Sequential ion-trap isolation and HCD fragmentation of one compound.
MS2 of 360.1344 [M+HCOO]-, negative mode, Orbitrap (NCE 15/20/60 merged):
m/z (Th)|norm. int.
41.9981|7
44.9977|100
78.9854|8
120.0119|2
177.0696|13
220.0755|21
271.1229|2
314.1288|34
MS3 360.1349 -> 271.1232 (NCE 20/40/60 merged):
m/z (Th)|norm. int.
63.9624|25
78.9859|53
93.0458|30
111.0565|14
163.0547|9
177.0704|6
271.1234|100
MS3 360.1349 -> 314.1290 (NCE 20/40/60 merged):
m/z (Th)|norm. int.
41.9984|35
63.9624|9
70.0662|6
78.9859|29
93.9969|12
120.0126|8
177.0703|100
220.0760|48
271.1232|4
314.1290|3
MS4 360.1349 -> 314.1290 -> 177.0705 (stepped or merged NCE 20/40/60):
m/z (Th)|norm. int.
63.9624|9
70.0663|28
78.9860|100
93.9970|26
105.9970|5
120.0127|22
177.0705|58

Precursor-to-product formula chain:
C13H22N5O5S- -(CH2O2)-> C12H20N5O3S- -(C6H7N3O)-> C6H13N2O2S-
- Molecular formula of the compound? C12H21N5O3S
- Deduced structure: Cc1[nH]ncc1CNC(=O)N1CCCN(S(C)(=O)=O)CC1
